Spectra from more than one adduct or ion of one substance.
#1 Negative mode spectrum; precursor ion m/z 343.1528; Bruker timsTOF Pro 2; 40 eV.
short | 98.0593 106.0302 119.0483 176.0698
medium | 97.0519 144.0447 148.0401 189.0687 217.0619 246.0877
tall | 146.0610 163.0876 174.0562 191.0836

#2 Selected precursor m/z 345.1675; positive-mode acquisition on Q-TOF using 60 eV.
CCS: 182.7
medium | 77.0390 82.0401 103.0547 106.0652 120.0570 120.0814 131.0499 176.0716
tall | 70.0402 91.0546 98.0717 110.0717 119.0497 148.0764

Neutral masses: 344.1601 from 343.1528 as [M-H]-, 344.1602 from 345.1675 as [M+H]+.
- What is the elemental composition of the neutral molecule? C16H20N6O3
- Which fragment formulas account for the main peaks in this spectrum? from the [M+H]+ precursor, 148.0764 C9H10NO+; 119.0497 C8H7O+; 110.0717 C5H8N3+; 98.0717 C4H8N3+; 91.0546 C7H7+
- Please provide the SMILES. CCn1cnnc1CNC(=O)NC(C)c1ccc2c(c1)NC(=O)CO2
